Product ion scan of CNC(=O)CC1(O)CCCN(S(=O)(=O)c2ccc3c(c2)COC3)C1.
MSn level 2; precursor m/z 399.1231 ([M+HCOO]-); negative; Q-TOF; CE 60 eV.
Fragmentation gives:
119.050 1000 (C8H7O-) | 179.018 21 (C9H7O2S-) | 183.012 353 (C8H7O3S-) | 187.099 102 | 198.024 55 (C8H8NO3S-) | 216.107 20
